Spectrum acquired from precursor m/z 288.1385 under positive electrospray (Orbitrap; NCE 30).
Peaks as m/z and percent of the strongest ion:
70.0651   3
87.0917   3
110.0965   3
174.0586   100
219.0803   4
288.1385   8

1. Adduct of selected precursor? [M+H]+
2. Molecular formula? C12H21N3O3S
3. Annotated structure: O=C(C1CCCN1S(=O)(=O)C1CC1)N1CCNCC1
